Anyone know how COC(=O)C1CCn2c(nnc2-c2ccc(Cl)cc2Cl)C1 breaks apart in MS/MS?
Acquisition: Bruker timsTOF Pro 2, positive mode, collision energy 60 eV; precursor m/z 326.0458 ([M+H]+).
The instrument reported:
**major (30-100%)** 171.9726, 266.0253 [C12H10Cl2N3+]
**moderate (5-30%)** 78.0343, 95.0612, 135.9958, 159.9723, 164.0013, 227.0016, 251.0014, 264.0097 [C12H8Cl2N3+]
**minor (0-5%)** 80.0500, 100.0185, 123.9955, 132.9614, 138.0116, 152.0142, 170.9648, 185.9753, 186.9835, 240.0097 [C10H8Cl2N3+]
Ion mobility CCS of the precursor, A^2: 169.8
